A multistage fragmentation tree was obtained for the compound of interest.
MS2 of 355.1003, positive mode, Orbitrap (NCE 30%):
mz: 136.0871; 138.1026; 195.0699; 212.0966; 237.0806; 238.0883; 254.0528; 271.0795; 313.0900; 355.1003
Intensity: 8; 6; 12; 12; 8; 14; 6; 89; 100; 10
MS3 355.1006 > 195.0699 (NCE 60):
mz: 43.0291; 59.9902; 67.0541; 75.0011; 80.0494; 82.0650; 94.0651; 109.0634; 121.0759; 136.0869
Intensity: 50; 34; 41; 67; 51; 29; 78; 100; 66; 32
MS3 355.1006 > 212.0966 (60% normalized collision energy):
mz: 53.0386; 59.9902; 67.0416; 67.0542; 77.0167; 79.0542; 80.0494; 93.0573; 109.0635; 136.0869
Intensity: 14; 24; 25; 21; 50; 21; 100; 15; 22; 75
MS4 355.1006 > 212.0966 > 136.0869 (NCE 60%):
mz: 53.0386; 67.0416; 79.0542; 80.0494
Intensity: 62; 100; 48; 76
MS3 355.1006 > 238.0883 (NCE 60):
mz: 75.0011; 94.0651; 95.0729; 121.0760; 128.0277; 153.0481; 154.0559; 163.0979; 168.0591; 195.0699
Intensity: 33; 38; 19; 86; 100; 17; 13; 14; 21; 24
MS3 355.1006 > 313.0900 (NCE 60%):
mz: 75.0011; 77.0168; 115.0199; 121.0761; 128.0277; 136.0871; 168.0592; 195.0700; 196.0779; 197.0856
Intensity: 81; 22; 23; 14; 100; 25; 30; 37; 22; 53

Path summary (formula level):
C13H19N6O2S2+ -(C2H2O)-> C11H17N6OS2+
What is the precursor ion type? [M+H]+. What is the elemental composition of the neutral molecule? C13H18N6O2S2. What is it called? N-(5-{5-[5-(acetylamino)-1,3,4-thiadiazol-2-yl]pentyl}-1,3,4-thiadiazol-2-yl)acetamide. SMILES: CC(=O)Nc1nnc(CCCCCc2nnc(NC(C)=O)s2)s1.
